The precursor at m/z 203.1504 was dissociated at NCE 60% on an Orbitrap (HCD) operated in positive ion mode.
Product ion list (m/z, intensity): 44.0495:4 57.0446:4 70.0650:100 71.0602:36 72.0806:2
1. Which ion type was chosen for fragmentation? [M+H]+
2. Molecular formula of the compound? C8H18N4O2
3. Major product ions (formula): 71.0602 C3H7N2+, 70.0650 C4H8N+, 57.0446 C2H5N2+, 44.0495 C2H6N+
4. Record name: Symmetric dimethylarginine
5. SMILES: CN=C(NC)NCCCC(N)C(=O)O
